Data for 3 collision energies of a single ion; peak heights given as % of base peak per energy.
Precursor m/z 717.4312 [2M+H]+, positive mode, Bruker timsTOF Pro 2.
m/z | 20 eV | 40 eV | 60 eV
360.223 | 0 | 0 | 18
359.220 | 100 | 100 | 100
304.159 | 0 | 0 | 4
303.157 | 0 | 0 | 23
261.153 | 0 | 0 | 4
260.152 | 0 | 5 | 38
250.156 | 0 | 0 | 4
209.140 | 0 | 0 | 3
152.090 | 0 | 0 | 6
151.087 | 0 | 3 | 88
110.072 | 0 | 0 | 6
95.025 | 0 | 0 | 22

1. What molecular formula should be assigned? C18H26N6O2
2. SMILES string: COC1CC(c2nnc3n2CCC3)N(C(=O)c2cnn(C(C)(C)C)c2)C1
